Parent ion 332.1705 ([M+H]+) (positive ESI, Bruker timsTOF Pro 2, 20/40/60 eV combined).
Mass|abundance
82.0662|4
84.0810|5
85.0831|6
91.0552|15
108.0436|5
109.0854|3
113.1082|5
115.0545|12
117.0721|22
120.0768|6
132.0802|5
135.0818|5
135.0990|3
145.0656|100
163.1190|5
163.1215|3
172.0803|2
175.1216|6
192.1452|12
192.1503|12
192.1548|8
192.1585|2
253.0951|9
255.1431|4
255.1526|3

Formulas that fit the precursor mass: C16H29NO2S2 (-2.3 ppm), C9H26FN7OS2 (+2.4 ppm), C16H21N5O3 (-3.7 ppm), C11H24F3N5OS (-6.5 ppm), C11H21N7O5 (+8.5 ppm); 35 CHNOPSFCl formulas within 10 ppm. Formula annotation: C16H21N5O3. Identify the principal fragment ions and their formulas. 192.1503 C11H18N3+; 175.1216 C11H15N2+; 145.0656 C10H9O+. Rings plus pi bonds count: 9. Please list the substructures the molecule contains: amide, tertiary amine, pyridine, pyrrolidine. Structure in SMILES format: CC(=O)NCc1cc(OC2CCN(Cc3noc(C)n3)C2)ccn1. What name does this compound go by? N-{[4-({1-[(5-methyl-1,2,4-oxadiazol-3-yl)methyl]pyrrolidin-3-yl}oxy)pyridin-2-yl]methyl}acetamide.
